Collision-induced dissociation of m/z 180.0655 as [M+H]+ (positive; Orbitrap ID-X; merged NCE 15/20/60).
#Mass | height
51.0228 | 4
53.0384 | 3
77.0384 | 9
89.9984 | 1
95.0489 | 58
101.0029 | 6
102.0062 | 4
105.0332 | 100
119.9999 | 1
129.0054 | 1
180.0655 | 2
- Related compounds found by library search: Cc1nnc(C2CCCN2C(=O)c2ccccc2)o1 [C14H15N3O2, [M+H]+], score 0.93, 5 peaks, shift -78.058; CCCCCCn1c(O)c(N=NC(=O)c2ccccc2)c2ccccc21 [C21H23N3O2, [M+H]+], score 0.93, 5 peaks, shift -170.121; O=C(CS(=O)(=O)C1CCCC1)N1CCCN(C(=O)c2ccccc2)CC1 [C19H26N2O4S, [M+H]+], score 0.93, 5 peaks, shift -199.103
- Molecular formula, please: C9H9NO3
- Which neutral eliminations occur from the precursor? C2H5NO2 (glycine) to 105.0332
- Present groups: carboxylic acid; amide; benzene ring
- 2D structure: O=C(O)CNC(=O)c1ccccc1
- Can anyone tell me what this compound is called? Hippuric acid
- Family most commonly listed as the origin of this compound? Hominidae
